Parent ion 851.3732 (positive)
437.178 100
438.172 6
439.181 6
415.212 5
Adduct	[2M+Na]+
Neutral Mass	414.1903
Formula	C21H26N4O5
Precursor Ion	C42H52N8NaO10+
Instrument	Bruker timsTOF Pro 2
Collision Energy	60 eV
Ccs	273.4
